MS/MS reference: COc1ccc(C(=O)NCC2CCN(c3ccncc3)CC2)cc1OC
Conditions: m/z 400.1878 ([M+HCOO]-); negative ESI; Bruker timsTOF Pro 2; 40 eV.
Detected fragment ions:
{93.046, 0.11} <C5H5N2->
{122.037, 0.08}
{137.058, 0.06}
{150.031, 0.04}
{163.028, 0.02} <C8H5NO3->
{173.108, 0.24} <C11H13N2->
{178.051, 0.20} <C9H8NO3->
{180.066, 1.00} <C9H10NO3->
{324.136, 0.13} <C18H18N3O3->
{354.182, 0.33} <C20H24N3O3->
{355.180, 0.03}
{355.191, 0.04} <C20H25N3O3->
Ion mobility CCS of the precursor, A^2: 205.4
